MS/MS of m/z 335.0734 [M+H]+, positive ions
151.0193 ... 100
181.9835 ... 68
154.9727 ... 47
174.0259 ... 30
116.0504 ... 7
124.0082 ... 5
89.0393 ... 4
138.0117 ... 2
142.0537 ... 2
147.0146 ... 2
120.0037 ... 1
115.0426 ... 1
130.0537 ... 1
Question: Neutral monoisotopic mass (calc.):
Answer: 334.0655
Question: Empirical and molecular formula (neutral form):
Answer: C15H15ClN4OS
Question: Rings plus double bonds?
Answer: 10
Question: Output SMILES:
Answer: c1cc(-c2cn3nc(N4CCC(CO)C4)sc3n2)ccc1Cl
Question: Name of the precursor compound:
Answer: {1-[6-(4-chlorophenyl)imidazo[2,1-b][1,3,4]thiadiazol-2-yl]pyrrolidin-3-yl}methanol
Question: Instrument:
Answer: Bruker timsTOF Pro 2
Question: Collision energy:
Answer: 60 eV
Question: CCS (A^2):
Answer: 180.7
